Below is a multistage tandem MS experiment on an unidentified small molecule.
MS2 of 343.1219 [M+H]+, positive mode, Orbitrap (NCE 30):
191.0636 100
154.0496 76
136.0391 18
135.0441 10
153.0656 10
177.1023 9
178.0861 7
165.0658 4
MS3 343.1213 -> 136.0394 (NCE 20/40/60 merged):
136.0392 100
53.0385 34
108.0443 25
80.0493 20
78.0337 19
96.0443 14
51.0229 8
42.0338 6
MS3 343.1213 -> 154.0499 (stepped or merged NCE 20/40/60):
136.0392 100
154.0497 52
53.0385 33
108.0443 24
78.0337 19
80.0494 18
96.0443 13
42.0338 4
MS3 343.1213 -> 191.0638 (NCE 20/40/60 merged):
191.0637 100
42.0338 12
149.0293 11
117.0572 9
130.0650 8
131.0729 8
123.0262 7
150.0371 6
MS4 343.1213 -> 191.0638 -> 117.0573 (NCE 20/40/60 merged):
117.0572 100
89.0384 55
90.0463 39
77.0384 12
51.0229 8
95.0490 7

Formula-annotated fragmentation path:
C17H19N4O2S+ -(C10H13N3S)-> C7H6NO2+
C17H19N4O2S+ -(C7H8N2O2)-> C10H11N2S+
1. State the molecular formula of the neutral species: C17H18N4O2S
2. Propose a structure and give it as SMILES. Cn1cc(-c2ccc(CCNC(=O)c3cccn(C)c3=O)s2)cn1
